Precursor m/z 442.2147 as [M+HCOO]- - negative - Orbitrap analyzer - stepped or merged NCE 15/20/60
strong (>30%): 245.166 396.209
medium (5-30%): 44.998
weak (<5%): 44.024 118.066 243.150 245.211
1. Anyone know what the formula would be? C23H28FN3O2
2. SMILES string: Cc1ccc(CNC(=O)C2(C)CCN(C(=O)Nc3ccc(C)c(F)c3)CC2)cc1
3. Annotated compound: N1-(3-FLUORO-4-METHYLPHENYL)-4-METHYL-N4-[(4-METHYLPHENYL)METHYL]PIPERIDINE-1,4-DICARBOXAMIDE
